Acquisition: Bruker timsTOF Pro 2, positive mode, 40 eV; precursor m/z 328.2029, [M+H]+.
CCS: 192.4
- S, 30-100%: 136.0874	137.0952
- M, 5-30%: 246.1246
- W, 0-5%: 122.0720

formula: C19H25N3O2
smiles: c1cc(OC2CCCCC2)ccc1OCc1nnc2n1CCCC2
